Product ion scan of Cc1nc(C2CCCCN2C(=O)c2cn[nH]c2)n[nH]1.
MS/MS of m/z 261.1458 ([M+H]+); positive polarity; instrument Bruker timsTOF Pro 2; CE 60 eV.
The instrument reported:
84.0562 0.44
84.0813 0.28
95.0245 1.00
122.0722 0.03
134.0723 0.03
150.1037 0.04
Ion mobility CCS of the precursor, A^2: 159.7
